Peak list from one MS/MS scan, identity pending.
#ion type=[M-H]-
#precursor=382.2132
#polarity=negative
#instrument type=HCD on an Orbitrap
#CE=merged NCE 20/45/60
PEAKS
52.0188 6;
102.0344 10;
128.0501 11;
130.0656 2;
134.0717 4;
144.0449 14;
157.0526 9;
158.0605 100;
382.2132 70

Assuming [M-H]-, what neutral mass results? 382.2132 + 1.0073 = 383.2205 Da.
Filtering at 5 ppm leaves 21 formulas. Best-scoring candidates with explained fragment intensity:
C22H29N3O3 -1.1 ppm, 100%
C17H30ClN7O +1.1 ppm, 100%
C16H30N7O2P +1.6 ppm, 100%
C15H29N9OS -2.9 ppm, 100%
C15H26FN9O2 +2.9 ppm, 100%
Rather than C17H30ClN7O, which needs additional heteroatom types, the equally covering C22H29N3O3 is selected (-1.1 ppm, RDBE 10).
Fragment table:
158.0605 C10H8NO-, loss of C12H20N2O2
157.0526 C10H7NO-, loss of C12H21N2O2
144.0449 C9H6NO-, loss of C13H22N2O2
128.0501 C9H6N-, loss of C13H22N2O3
52.0188 C3H2N-, loss of C19H26N2O3
Substructures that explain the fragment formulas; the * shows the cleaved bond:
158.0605 *Cn1ccc(=O)c2ccccc21
157.0526 *Cn1ccc(=O)c2ccccc21
144.0449 *n1ccc(=O)c2ccccc21
Confirmed: O=C(Cn1ccc(=O)c2ccccc21)NCC1(N2CCOCC2)CCCCC1 (C22H29N3O3).
